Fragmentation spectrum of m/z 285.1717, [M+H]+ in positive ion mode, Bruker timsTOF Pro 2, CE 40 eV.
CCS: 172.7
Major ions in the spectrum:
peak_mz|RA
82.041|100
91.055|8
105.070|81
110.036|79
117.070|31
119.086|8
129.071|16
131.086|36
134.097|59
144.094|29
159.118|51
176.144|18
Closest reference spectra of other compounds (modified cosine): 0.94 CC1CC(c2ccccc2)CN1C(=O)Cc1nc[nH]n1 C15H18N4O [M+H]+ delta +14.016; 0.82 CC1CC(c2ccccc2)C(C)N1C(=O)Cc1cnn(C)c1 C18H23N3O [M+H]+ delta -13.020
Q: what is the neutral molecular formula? C16H20N4O
Identify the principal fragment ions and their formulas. 110.036 C4H4N3O+, 105.070 C8H9+, 82.041 C3H4N3+
List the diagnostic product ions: 91.055 = benzyl/tropylium
Proposed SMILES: Cc1ccc(C2CC(C)N(C(=O)Cc3nc[nH]n3)C2)cc1
